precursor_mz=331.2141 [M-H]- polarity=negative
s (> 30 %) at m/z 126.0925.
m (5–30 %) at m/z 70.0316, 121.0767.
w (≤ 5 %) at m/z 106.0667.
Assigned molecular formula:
C18H28N4O2
Fragment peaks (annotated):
126.0925 C7H12NO-; 121.0767 C7H9N2-; 106.0667 C7H8N-; 70.0316 C3H4NO-
Identify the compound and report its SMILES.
O=C(CCNC(=O)C1CCCCC1)NCc1[nH]nc2c1CCCC2
Which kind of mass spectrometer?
Bruker timsTOF Pro 2
CE:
60 eV
CCS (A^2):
183.7
